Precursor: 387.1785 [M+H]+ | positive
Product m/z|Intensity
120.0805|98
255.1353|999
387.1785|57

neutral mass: 386.1703
formula: C18H22N6O4
fragments: 255.1353 C13H15N6+; 120.0805 C8H10N+
neutral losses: C5H8O4 (an anhydropentose) to 255.1353
smiles: Nc1ccc(CCNc2ncnc3c2ncn3C2OC(CO)C(O)C2O)cc1
name: APNEA
instrument: Orbitrap ID-X
collision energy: NCE 20
